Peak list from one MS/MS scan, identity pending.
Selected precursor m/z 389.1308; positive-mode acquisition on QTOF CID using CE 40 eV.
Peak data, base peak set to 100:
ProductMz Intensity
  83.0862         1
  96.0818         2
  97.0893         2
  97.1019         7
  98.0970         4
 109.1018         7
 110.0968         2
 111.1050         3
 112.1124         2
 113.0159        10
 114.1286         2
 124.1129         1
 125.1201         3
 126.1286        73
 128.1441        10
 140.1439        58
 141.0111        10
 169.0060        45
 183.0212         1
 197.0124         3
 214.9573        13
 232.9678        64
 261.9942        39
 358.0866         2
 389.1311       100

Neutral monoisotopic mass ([M+H]+): 389.1308 - 1.0073 = 388.1235 Da
A 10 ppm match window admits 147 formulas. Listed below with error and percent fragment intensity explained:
C18H21ClN6S -0.4 ppm, 95%
C10H25ClN8O2S2 +1.2 ppm, 84%
C14H19F2N6O3P +2.8 ppm, 96%
C17H25ClN2O4S +3.0 ppm, 100%
C17H25ClN2O4S explains m/z 214.9573 as C8H4ClO3S+, a fragment for which C14H19F2N6O3P has no subformula.
Formula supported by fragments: C17H25ClN2O4S, +3.0 ppm, RDBE 6.
Product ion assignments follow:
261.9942 C9H9ClNO4S+, loss of C8H17N
232.9678 C8H6ClO4S+, loss of C9H20N2
214.9573 C8H4ClO3S+, loss of C9H22N2O
140.1439 C9H18N+, loss of C8H8ClNO4S
128.1441 C8H18N+, loss of C9H8ClNO4S
126.1286 C8H16N+, loss of C9H10ClNO4S
113.0159 C6H6Cl+, loss of C11H20N2O4S
109.1018 C8H13+, loss of C9H13ClN2O4S
97.1019 C7H13+, loss of C10H13ClN2O4S
Portions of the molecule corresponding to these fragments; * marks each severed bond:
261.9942 *CNS(=O)(=O)c1cc(Cl)cc(C(=O)O)c1C
232.9678 *S(=O)(=O)c1cc(Cl)cc(C(=O)O)c1C
214.9573 *C(=O)c1cc(Cl)cc(S(*)(=O)=O)c1C
140.1439 *CC1N(C)CCCC1(C)C
It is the C17H25ClN2O4S compound drawn as Cc1c(C(=O)O)cc(Cl)cc1S(=O)(=O)NCC1N(C)CCCC1(C)C.
Similar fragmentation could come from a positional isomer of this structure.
